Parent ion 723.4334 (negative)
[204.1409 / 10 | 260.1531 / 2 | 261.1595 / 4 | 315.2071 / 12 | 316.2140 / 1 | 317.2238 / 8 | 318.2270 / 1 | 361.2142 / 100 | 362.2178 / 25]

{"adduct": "[2M-H]-", "formula": "C20H30N2O4", "precursor_ion": "C40H59N4O8-", "fragments": "361.2142 C20H29N2O4-; 315.2071 C19H27N2O2-; 204.1409 C13H18NO-", "smiles": "CCC(C)N(CC(=O)O)C(=O)c1ccc(CN2CC(C)OC(C)C2)cc1", "instrument": "Bruker timsTOF Pro 2", "collision_energy": "40 eV", "ccs": "275.5"}
